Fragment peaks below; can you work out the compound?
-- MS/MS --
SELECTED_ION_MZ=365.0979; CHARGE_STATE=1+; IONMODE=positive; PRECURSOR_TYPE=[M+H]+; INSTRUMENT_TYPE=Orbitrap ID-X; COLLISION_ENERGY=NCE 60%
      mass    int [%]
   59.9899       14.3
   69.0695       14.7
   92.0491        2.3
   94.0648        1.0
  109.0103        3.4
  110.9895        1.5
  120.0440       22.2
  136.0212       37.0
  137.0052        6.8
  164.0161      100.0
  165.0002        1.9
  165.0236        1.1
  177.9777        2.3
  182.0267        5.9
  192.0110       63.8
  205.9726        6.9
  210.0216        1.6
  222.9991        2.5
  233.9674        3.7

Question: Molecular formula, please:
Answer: C17H20N2O3S2
Question: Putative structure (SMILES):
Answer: CCOC(=O)c1c(-c2ccco2)csc1NC(=S)NC1CCCC1
